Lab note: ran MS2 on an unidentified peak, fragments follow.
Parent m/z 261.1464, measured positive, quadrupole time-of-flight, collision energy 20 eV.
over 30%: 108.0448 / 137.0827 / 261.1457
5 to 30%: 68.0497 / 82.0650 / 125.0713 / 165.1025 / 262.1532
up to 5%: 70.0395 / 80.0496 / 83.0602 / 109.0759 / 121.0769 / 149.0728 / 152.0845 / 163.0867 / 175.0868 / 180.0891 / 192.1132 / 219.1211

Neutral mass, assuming [M+H]+: 261.1464 - 1.0073 = 260.1391 Da.
Even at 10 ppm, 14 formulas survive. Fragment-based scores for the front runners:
C12H16N6O +2.2 ppm, 89%
C9H17FN6O2 -2.2 ppm, 85%
C10H21N4O2P -4.2 ppm, 86%
C11H20N2O5 +7.3 ppm, 39%
Formula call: C12H16N6O | +2.2 ppm | RDBE 8
MS2 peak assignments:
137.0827 C6H9N4+, loss of C6H8N2O
125.0713 C6H9N2O+, loss of C6H8N4
108.0448 C6H6NO+, loss of C6H11N5
82.0650 C5H8N+, loss of C7H9N5O
68.0497 C4H6N+, loss of C8H11N5O
Explained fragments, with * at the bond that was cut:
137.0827 *C1CNCC1n1ccnn1
125.0713 *NC(=O)c1cccn1C
108.0448 *C(=O)c1cccn1C
82.0650 *c1cccn1C
Output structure Cn1cccc1C(=O)NC1CNCC1n1ccnn1, formula C12H16N6O.
